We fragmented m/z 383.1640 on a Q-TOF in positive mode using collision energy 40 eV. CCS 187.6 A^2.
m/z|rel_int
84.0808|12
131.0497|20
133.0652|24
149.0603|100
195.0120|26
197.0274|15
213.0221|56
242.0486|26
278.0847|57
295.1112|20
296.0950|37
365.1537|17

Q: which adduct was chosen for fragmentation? [M+H]+
Formula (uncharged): C18H26N2O5S
Report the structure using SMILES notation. Cc1ccc(S(=O)(=O)N2CCCC(NC(=O)C(C)C)C2)c(C)c1C(=O)O
